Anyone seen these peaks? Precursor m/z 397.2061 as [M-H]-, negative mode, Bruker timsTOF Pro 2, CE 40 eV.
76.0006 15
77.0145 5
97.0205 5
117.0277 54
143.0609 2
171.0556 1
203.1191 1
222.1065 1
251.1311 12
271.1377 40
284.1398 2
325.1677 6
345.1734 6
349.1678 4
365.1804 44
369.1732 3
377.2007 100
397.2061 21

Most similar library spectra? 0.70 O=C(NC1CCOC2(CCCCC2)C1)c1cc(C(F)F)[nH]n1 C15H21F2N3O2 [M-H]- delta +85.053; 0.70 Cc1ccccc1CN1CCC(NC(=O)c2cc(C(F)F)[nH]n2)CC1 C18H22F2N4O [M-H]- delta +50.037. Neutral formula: C19H28F2N4O3. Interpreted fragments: 377.2007 C19H26FN4O3-; 365.1804 C18H23F2N4O2-; 117.0277 C4H3F2N2-. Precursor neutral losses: FH (hydrogen fluoride) to 377.2007; CH4O (methanol) to 365.1804. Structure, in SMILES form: CCC1CN(C(=O)CC2(OC)CCC2)CCC1NC(=O)c1cc(C(F)F)[nH]n1.
